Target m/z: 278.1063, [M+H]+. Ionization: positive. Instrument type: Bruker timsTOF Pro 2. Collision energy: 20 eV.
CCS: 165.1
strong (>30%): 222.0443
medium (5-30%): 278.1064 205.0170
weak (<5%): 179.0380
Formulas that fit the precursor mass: C10H17FN3O3P (-0.5 ppm), C6H18Cl2FN7 (+2.0 ppm), C14H16ClN3O (+3.0 ppm), C13H21Cl2NO (-3.6 ppm), C13H16N3O2P (+3.6 ppm); 26 CHNOPSFCl formulas within 10 ppm. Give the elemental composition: C14H16ClN3O. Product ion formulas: 222.0443 C10H9ClN3O+, 205.0170 C10H6ClN2O+, 179.0380 C9H8ClN2+. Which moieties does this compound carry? amide; benzene ring; pyrazole; aryl chloride. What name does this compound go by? 1-tert-butyl-3-(2-chlorophenyl)-1H-pyrazole-4-carboxamide. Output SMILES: CC(C)(C)n1cc(C(N)=O)c(-c2ccccc2Cl)n1.
